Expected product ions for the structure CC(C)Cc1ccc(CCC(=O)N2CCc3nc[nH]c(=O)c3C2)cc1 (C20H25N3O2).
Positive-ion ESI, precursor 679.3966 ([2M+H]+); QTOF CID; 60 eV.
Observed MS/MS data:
strong (>30%): 152.0829 [C7H10N3O+] 340.2002 [C20H26N3O2+]
medium (5-30%): 91.0538 [C7H7+] 105.0700 [C8H9+] 123.0539 [C6H7N2O+] 135.0548 [C7H7N2O+] 147.1162 [C11H15+]
weak (<5%): 161.1316 [C12H17+]
Collision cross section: 269.5
